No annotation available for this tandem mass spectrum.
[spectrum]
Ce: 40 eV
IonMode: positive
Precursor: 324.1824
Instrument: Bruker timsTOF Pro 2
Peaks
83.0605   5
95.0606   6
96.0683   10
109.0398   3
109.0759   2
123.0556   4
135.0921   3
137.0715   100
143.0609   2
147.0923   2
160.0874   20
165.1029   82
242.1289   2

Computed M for [M+H]+: 324.1824 - 1.0073 = 323.1751
Tolerance 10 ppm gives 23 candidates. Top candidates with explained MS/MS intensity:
C18H21N5O +1.6 ppm, 100%
C15H22FN5O2 -1.9 ppm, 99%
C16H26N3O2P -3.5 ppm, 99%
C15H25N5OS -8.8 ppm, 99%
The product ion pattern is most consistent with C18H21N5O (mass error +1.6 ppm, RDBE 11).
How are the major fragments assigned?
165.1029 C9H13N2O+, loss of C9H9N3
160.0874 C9H10N3+, loss of C9H12N2O
137.0715 C7H9N2O+, loss of C11H13N3
123.0556 C6H7N2O+, loss of C12H15N3
96.0683 C5H8N2+, loss of C13H14N3O
95.0606 C5H7N2+, loss of C13H15N3O
83.0605 C4H7N2+, loss of C14H15N3O
Q: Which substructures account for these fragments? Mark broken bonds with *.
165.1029 *C1CCCOC1c1nccn1C
160.0874 *Nc1ncnc2c(C)cccc12
137.0715 *CCOC(*)c1nccn1C
123.0556 *COC(*)c1nccn1C
Here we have 8-methyl-N-[(2S,3S)-2-(1-methyl-1H-imidazol-2-yl)oxan-3-yl]quinazolin-4-amine, C18H21N5O, whose SMILES is Cc1cccc2c(NC3CCCOC3c3nccn3C)ncnc12.
